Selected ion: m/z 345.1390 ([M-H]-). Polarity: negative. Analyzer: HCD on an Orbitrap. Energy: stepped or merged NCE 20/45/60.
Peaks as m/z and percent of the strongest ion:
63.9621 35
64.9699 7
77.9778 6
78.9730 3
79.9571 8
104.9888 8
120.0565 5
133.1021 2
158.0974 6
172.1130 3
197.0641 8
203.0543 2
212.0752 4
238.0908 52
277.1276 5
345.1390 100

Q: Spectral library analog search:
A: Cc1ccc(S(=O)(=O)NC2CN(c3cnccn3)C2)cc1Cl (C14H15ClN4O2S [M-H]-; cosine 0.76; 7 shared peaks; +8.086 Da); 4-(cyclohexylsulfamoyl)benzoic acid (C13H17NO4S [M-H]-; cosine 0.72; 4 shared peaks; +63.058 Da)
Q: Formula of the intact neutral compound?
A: C17H22N4O2S
Q: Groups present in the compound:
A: sulfonamide; benzene ring
Q: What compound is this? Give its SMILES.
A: Cc1cc(C)c(C)c(S(=O)(=O)NC2CN(c3cnccn3)C2)c1C
